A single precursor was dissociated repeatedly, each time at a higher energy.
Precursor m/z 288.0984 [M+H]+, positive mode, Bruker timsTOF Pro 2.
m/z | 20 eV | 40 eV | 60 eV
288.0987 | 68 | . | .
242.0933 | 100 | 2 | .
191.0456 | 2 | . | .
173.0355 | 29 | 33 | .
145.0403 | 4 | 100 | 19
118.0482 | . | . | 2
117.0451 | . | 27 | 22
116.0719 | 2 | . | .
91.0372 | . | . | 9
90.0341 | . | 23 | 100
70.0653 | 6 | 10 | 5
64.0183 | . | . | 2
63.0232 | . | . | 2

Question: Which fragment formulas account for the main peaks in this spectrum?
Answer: 242.0933 C13H12N3O2+; 173.0355 C9H5N2O2+; 145.0403 C8H5N2O+; 117.0451 C7H5N2+
Question: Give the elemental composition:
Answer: C14H13N3O4
Question: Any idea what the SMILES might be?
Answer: O=C(O)C1CCCN1C(=O)c1n[nH]c(=O)c2ccccc12
Question: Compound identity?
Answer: 1-(4-oxo-3,4-dihydrophthalazine-1-carbonyl)pyrrolidine-2-carboxylic acid
